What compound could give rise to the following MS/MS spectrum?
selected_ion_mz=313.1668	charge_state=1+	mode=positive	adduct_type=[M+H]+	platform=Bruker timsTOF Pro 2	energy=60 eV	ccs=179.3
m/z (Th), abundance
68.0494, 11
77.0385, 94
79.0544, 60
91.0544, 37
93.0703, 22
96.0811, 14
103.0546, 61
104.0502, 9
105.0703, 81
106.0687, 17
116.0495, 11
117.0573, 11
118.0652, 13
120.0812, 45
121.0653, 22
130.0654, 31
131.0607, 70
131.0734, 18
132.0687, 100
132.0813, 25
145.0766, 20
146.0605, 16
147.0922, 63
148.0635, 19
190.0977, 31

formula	C17H20N4O2
smiles	C1(=O)C(n2c(=O)ncn2-c2cc(C)ccc2C)CCN1C1CC1
name	2-(1-cyclopropyl-2-oxopyrrolidin-3-yl)-1-(2,5-dimethylphenyl)-2,3-dihydro-1H-1,2,4-triazol-3-one
